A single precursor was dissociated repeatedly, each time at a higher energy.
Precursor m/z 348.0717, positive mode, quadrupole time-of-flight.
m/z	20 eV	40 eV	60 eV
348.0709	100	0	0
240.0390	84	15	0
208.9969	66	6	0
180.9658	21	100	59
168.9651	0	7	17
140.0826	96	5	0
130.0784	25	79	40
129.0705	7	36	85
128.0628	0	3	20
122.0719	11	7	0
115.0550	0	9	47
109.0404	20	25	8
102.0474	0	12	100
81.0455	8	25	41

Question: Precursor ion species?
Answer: [M+H]+
Question: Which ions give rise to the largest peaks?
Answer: 240.0390 C11H15BrN+, 208.9969 C10H10Br+, 180.9658 C8H6Br+, 168.9651 C7H6Br+, 140.0826 C6H10N3O+, 130.0784 C10H10+, 129.0705 C10H9+, 128.0628 C10H8+
Question: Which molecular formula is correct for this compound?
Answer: C16H18BrN3O
Question: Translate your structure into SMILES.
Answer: CN(CC1(c2ccc(Br)cc2)CC1)C(=O)Cc1ccn[nH]1
